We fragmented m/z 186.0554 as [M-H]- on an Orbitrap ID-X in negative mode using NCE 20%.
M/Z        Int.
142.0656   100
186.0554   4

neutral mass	187.0633
formula	C11H9NO2
fragments	142.0656 C10H8N-
neutral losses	CO2 (carbon dioxide) to 142.0656
groups	carboxylic acid, benzene ring, pyridine
smiles	Cc1nc2ccccc2cc1C(=O)O
